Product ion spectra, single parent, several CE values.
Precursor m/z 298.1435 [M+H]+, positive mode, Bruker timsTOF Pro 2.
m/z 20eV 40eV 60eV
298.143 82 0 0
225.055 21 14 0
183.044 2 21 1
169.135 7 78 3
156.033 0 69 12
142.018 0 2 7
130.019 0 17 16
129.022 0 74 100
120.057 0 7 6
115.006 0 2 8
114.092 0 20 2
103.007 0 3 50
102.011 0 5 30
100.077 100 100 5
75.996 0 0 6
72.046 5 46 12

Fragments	225.055 C9H10ClN4O+, 183.044 C7H8ClN4+, 169.135 C9H17N2O+, 156.033 C6H7ClN3+, 114.092 C6H12NO+, 100.077 C5H10NO+, 72.046 C3H6NO+
Formula	C13H20ClN5O
Smiles	CCN(CC)C(=O)N1CCN(c2ncncc2Cl)CC1
